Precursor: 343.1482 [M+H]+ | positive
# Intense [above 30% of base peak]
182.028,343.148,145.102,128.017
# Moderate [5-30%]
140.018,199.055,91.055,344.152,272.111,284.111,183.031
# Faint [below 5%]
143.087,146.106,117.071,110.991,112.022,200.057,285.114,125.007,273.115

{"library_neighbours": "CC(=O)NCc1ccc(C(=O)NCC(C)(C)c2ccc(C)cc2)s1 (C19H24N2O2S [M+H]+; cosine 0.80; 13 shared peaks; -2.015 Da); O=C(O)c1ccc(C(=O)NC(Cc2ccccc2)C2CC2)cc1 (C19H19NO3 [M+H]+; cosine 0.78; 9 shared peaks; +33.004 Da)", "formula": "C19H22N2O2S", "precursor_ion": "C19H23N2O2S+", "smiles": "CC(=O)NCc1ccc(C(=O)NC(Cc2ccccc2)C2CC2)s1", "instrument": "Bruker timsTOF Pro 2", "collision_energy": "20 eV", "ccs": "181.7"}
